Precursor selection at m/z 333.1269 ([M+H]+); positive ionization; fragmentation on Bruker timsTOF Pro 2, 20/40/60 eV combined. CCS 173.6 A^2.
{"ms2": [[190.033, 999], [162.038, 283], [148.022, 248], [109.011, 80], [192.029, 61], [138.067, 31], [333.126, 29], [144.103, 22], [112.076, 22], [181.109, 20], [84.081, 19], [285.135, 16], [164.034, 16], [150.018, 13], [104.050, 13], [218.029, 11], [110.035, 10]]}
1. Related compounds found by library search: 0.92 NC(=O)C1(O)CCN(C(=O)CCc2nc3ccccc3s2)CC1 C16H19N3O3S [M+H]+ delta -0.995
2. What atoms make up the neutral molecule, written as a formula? C17H20N2O3S
3. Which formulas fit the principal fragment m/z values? 190.033 C10H8NOS+; 162.038 C9H8NS+; 148.022 C8H6NS+
4. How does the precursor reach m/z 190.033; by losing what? C7H13NO2
5. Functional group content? amide; lactam; methoxy; thioether; benzene ring; piperidine
6. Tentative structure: COC1CCN(C(=O)C23CCC(=O)N2c2ccccc2S3)CC1
